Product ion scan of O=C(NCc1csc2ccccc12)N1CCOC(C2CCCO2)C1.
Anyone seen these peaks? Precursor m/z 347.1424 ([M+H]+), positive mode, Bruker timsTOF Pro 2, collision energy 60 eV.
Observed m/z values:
strong (>30%): 147.0271
medium (5-30%): 103.0549 149.0230
weak (<5%): 68.9795 70.0288 71.0490 74.0603 77.0386 85.0653 97.0655 115.0556
Collision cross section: 176.4
